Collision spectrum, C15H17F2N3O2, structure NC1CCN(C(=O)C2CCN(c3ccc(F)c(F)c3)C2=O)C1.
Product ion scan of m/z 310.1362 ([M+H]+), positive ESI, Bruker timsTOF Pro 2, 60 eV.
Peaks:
strong (>30%): 113.020 [C6H3F2+] 140.031 [C7H4F2N+] 153.039 [C8H5F2N+]
medium (5-30%): 70.066 [C4H8N+] 87.092 [C4H11N2+] 95.061 [C5H7N2+] 127.036 [C7H5F2+] 128.031 [C6H4F2N+] 141.029 141.052 [C8H7F2+] 142.047 [C7H6F2N+] 148.056 [C9H7FN+] 151.036 [C9H5F2+] 166.047 [C9H6F2N+] 168.063 [C9H8F2N+] 196.057 [C10H8F2NO+] 224.053 [C11H8F2NO2+]
weak (<5%): 101.039 121.045 [C8H6F+] 128.045
Ion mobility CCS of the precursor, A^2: 173.7
